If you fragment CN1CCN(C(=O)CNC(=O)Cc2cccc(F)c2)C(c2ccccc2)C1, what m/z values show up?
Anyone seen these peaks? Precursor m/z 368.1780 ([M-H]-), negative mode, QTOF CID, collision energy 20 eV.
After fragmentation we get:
(109.047 100%) [C7H6F-], (368.181 42%) [C21H23FN3O2-], (258.120 14%), (192.046 3%), (192.048 2%) [C10H7FNO2-]
Collision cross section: 188.4
